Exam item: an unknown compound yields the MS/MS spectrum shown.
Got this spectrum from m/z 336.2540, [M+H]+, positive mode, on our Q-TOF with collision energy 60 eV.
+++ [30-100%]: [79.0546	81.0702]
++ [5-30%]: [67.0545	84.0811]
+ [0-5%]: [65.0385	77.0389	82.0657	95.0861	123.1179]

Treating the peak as [M+H]+ leaves a neutral of 336.2540 - 1.0073 = 335.2467 Da.
Formula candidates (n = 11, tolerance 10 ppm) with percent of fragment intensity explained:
C13H33N7OS 0.0 ppm, 80%
C20H33NO3 +2.0 ppm, 100%
C18H30FN5 -5.4 ppm, 100%
Tie-break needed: C20H33NO3 = C18H30FN5 on fragment coverage. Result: C20H33NO3 (+2.0 ppm, RDBE 5).
Top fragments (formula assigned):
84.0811 C5H10N+, loss of C15H24O3; tetrahydropyridinium (piperidine type)
81.0702 C6H9+, loss of C14H25NO3
79.0546 C6H7+, loss of C14H27NO3
77.0389 C6H5+, loss of C14H29NO3
67.0545 C5H7+, loss of C15H27NO3
Portions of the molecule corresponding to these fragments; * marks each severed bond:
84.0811 *C1CCN(*)CC1
Taken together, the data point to O=C(C1CCC2(CCC2)CC1)N1CCC(OCC2CCOC2)CC1 (C20H33NO3).
